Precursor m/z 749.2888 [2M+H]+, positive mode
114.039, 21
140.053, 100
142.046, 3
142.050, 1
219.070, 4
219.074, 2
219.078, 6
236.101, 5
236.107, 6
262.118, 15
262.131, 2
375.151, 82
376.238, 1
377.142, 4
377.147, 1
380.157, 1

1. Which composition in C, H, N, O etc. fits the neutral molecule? C18H22N4O3S
2. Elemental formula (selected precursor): C36H45N8O6S2+
3. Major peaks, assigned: 140.053 C7H10NS+, 114.039 C5H8NS+
4. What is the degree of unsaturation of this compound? 10
5. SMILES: N(C(=O)c1cc(NC(C)=O)cc(NC(C)=O)c1)C(C)c1sc(C)nc1C
6. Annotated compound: N-[1-(2,4-dimethyl-1,3-thiazol-5-yl)ethyl]-3,5-diacetamidobenzamide
7. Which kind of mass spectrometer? Bruker timsTOF Pro 2
8. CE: 40 eV
9. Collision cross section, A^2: 262.3
